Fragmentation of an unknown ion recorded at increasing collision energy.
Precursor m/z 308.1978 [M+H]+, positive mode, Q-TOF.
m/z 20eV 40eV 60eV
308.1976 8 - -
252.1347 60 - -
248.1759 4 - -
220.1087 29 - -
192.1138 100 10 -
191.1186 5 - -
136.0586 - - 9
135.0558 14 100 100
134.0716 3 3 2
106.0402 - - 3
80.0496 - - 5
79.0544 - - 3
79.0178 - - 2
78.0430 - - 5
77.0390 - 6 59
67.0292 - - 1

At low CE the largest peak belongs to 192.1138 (C10H14N3O+); by high CE, 135.0558 (C7H7N2O+) is largest.
{"fragments": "252.1347 C12H18N3O3+, 220.1087 C11H14N3O2+, 192.1138 C10H14N3O+, 135.0558 C7H7N2O+", "formula": "C16H25N3O3", "smiles": "COC(=O)C(C)(C)NC(=O)c1cc(C2CC2)n(C(C)(C)C)n1"}
